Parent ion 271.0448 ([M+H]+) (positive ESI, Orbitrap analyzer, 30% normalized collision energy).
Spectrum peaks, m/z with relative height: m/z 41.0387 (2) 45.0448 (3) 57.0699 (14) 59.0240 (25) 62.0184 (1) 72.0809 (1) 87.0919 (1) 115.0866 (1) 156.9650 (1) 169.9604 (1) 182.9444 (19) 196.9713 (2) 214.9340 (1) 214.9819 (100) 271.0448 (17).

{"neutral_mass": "270.0368", "precursor_ion": "C11H16BrN2O+", "neutral_losses": "C4H8 (butene) to 214.9819", "diagnostic_ions": "57.0699 = butyl cation", "formula": "C11H15BrN2O", "groups": "amide, benzene ring, aryl bromide", "smiles": "CCCCNNC(=O)c1ccc(Br)cc1"}
